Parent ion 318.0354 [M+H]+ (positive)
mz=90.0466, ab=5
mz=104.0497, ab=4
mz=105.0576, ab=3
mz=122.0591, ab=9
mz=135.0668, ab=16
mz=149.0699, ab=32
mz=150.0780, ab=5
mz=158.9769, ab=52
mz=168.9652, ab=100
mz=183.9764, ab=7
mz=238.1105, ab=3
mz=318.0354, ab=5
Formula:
C13H12BrN5
The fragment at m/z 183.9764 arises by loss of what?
C6H6N4
SMILES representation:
Cc1nnc2ccc(NCc3ccc(Br)cc3)nn12
Which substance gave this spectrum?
N-[(4-bromophenyl)methyl]-3-methyl-[1,2,4]triazolo[4,3-b]pyridazin-6-amine
Instrument:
Orbitrap ID-X
Energy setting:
60% (normalized)
